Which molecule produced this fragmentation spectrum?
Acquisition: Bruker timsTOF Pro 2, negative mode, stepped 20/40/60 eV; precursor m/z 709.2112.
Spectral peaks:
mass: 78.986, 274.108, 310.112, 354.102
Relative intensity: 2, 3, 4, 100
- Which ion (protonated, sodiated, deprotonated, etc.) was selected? [2M-H]-
- Monoisotopic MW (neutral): 355.1090
- Which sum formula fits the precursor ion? C32H41N2O12S2-
- Give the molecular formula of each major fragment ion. 354.102 C16H20NO6S-, 310.112 C15H20NO4S-, 274.108 C15H16NO4-
- Propose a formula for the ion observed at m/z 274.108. C15H16NO4-
- Proposed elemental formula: C16H21NO6S
- Compute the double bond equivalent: 7
- Contained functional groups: carboxylic acid; amide; sulfone; pyrrolidine; furan
- Translate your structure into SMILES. CS(=O)(=O)Cc1ccc(C(=O)N2C(C(=O)O)CC3CCCCC32)o1
- Name: 1-[5-(methanesulfonylmethyl)furan-2-carbonyl]-octahydro-1H-indole-2-carboxylic acid
